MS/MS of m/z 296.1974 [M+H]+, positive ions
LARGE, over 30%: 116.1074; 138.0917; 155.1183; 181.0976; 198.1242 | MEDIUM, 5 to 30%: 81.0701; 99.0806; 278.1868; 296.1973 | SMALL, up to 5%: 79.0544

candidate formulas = C15H25N3O3 (+1.8 ppm), C12H26FN3O4 (-2.1 ppm), C13H27F2N3S (+2.5 ppm), C14H30ClNO3 (-4.4 ppm); 13 CHNOPSFCl formulas within 10 ppm
formula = C15H25N3O3
name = 1-[2-(3,5-dimethyl-1,2-oxazol-4-yl)propyl]-3-[1-(2-hydroxyethyl)cyclobutyl]urea
smiles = Cc1onc(C)c1C(C)CNC(=O)NC1(CCO)CCC1
instrument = Bruker timsTOF Pro 2
collision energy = 20 eV
ccs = 164.3
